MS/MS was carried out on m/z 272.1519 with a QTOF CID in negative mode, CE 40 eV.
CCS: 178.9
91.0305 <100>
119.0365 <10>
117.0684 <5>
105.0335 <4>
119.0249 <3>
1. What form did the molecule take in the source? [M-H]-
2. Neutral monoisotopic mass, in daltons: 273.1590
3. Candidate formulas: C6H21ClFN9 (-0.3 ppm), C14H19N5O (+0.8 ppm), C12H24N3O2P (-5.3 ppm), C13H23NO5 (+5.7 ppm), C8H21F2N5O3 (-7.6 ppm); 9 CHNOPSFCl formulas within 10 ppm
4. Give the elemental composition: C14H19N5O
5. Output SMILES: C1(NC(=O)c2ccc3nnnn3c2)CCC(C)(C)CC1
